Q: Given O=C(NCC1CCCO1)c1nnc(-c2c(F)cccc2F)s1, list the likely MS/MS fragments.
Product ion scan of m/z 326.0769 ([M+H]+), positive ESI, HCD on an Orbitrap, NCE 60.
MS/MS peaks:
strong (>30%): 140.031 199.014 [C8H5F2N2S+]
medium (5-30%): 43.018 [C2H3O+] 57.070 [C4H9+] 59.990 67.054 [C5H7+] 139.023 148.030 156.992 172.003 196.998 [C8H3F2N2S+]
weak (<5%): 55.054 [C4H7+] 83.049 [C5H7O+] 85.065 [C5H9O+] 151.997 170.007
